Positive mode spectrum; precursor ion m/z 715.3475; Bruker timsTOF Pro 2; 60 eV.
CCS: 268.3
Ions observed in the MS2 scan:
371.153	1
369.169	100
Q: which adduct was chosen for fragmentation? [2M+Na]+
Which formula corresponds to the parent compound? C21H22N4O
MS2 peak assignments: 369.169 C21H22N4NaO+
